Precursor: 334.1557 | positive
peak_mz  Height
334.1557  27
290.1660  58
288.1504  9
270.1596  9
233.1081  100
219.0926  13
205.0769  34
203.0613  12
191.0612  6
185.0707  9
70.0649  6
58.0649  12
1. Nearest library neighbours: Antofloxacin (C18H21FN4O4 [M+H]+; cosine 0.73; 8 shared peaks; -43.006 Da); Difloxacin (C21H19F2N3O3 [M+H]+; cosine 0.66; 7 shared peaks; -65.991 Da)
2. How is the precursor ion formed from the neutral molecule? [M+H]+
3. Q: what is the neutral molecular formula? C17H20FN3O3
4. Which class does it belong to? Organoheterocyclic compounds > Quinolines and derivatives > Quinoline carboxylic acids
5. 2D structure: Fc1cc2c(=O)c(C(=O)O)cn(CC)c2cc1N1CCN(C)CC1
6. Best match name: Pefloxacin
7. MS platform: Orbitrap ID-X, MSn scans merged into one pseudo-MS2
8. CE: stepped or merged NCE 20/30/40/60
